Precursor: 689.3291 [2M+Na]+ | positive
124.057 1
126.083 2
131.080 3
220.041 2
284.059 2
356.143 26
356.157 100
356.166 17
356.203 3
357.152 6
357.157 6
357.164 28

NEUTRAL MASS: 333.1689
FORMULA: C17H23N3O4
FRAGMENTS: 356.157 C17H23N3NaO4+
SMILES: O=C(c1conc1C1CC1)N1CCCC(C(=O)N2CCOCC2)C1
INSTRUMENT: Bruker timsTOF Pro 2
COLLISION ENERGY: 60 eV
CCS: 253.0
